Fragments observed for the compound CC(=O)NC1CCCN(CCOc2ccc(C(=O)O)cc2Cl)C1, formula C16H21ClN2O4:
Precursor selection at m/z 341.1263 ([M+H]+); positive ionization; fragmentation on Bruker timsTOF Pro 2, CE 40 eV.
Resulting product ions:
# mz height label
82.065 0.08 C5H8N+
83.073 0.67 C5H9N+
84.081 0.71 C5H10N+
96.082 0.39 C6H10N+
110.097 0.27 C7H12N+
111.105 0.58 C7H13N+
126.092 0.80 C7H12NO+
169.133 0.19 C9H17N2O+
228.042 0.16 C10H11ClNO3+
282.089 1.00 C14H17ClNO3+
285.084 0.06
